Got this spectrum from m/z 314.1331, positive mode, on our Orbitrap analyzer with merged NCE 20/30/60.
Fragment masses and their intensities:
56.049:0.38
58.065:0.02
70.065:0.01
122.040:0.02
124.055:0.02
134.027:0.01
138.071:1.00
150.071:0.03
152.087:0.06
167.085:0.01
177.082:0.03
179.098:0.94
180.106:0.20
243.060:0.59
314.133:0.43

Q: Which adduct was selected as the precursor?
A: [M+H]+
Q: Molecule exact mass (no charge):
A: 313.1260
Q: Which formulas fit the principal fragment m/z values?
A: 243.060 C10H12FN2O2S+, 179.098 C10H12FN2+, 152.087 C9H11FN+, 138.071 C8H9FN+, 56.049 C3H6N+
Q: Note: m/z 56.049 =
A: C3H6N+
Q: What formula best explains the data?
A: C14H20FN3O2S
Q: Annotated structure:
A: O=S(=O)(N1CCCC1)N1CCN(c2ccccc2F)CC1
